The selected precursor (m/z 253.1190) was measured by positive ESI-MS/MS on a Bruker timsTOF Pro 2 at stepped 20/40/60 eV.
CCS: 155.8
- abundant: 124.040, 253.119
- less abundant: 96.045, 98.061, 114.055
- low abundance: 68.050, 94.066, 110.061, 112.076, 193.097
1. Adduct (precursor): [M+H]+
2. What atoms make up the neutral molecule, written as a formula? C12H16N2O4
3. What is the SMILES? c1(C(=O)N(CCC(=O)O)C2CC2)oc(C)nc1C
